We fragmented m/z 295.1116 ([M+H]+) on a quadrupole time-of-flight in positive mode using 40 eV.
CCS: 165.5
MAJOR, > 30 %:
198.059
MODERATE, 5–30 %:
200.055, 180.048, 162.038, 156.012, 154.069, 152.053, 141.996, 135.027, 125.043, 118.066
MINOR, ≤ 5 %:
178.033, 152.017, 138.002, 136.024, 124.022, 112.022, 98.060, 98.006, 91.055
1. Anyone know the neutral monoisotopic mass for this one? 294.1038
2. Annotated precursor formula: C14H19N2O3S+
3. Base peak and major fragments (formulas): 198.059 C9H12NO2S+, 180.048 C9H10NOS+, 162.038 C9H8NS+, 156.012 C6H6NO2S+, 154.069 C8H12NS+, 152.053 C8H10NS+, 141.996 C5H4NO2S+, 135.027 C8H7S+
4. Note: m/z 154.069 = C8H12NS+
5. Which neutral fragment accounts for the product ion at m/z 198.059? C5H7NO
6. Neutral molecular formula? C14H18N2O3S
7. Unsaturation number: 7
8. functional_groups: ester, lactam, thiazole
9. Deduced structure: O=C1CC(COC(=O)c2scnc2C2CCCC2)CN1
10. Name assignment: (5-oxopyrrolidin-3-yl)methyl 4-cyclopentyl-1,3-thiazole-5-carboxylate
